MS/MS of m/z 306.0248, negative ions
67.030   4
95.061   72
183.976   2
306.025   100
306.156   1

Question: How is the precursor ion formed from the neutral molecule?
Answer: [M-H]-
Question: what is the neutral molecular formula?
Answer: C13H14BrN3O
Question: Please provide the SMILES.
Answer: CCn1cc(C(=O)Nc2ccc(Br)c(C)c2)cn1
Question: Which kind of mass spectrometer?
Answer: Orbitrap ID-X
Question: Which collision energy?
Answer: NCE 20
